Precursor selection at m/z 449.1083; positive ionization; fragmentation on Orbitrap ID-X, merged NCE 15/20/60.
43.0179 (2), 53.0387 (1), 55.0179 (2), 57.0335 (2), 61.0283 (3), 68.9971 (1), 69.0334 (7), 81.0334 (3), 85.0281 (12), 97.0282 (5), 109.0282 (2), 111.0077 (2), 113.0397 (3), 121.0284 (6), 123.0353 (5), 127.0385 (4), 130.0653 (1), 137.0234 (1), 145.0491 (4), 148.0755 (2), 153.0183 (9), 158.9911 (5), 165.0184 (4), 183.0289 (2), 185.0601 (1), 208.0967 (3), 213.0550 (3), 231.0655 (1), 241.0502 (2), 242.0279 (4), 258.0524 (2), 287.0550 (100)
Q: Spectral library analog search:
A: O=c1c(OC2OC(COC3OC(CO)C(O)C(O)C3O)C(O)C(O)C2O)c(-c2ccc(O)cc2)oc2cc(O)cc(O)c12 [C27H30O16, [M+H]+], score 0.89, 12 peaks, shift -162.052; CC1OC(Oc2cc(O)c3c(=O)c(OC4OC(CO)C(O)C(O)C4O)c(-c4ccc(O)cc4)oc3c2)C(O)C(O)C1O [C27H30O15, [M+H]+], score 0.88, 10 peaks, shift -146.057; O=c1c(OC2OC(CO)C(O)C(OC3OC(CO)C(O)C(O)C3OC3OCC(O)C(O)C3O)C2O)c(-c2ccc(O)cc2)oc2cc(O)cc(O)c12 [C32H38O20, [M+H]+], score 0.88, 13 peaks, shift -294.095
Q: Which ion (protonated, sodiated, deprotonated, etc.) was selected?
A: [M+H]+
Q: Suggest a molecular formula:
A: C21H20O11
Q: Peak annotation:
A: 287.0550 C15H11O6+; 165.0184 C8H5O4+; 153.0183 C7H5O4+; 145.0491 C6H9O4+; 127.0385 C6H7O3+; 97.0282 C5H5O2+; 85.0281 C4H5O2+; 69.0334 C4H5O+
Q: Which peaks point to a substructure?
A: 153.0183 = flavonoid A-ring RDA ion (1,3A+)
Q: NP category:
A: Shikimates and Phenylpropanoids; Flavonoids
Q: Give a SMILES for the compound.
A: O=c1c(OC2OC(CO)C(O)C(O)C2O)c(-c2ccc(O)cc2)oc2cc(O)cc(O)c12
Q: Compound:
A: Astragalin
Q: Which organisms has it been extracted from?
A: Camellia sinensis, Phaseolus vulgaris, among others
